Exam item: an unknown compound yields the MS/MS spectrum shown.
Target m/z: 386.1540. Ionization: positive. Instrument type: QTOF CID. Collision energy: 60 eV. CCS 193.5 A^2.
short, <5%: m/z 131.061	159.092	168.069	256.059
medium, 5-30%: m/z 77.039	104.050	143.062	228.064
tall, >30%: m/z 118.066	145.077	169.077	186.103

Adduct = [M+H]+
Formula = C20H23N3O3S
Smiles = COc1cc(C)c(S(=O)(=O)Nc2c(C)nn(-c3ccccc3)c2C)cc1C
Name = N-(3,5-dimethyl-1-phenyl-1H-pyrazol-4-yl)-4-methoxy-2,5-dimethylbenzene-1-sulfonamide
